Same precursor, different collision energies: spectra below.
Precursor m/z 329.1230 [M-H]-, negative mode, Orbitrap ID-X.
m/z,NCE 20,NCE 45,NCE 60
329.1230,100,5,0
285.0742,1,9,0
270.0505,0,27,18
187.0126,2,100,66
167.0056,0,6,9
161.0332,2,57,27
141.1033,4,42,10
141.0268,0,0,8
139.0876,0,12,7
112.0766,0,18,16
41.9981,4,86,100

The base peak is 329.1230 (C14H16F3N4O2-) when the collision energy is low and 41.9981 (CNO-) when it is high.
Write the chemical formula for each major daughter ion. 270.0505 C11H7F3N3O2-, 187.0126 C7H2F3N2O-, 161.0332 C6H4F3N2-, 141.1033 C7H13N2O-, 139.0876 C7H11N2O-, 112.0766 C6H10NO-, 41.9981 CNO-. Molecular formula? C14H17F3N4O2. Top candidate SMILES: CC(C)C1C(=O)NCCN1C(=O)Nc1ccc(C(F)(F)F)nc1.
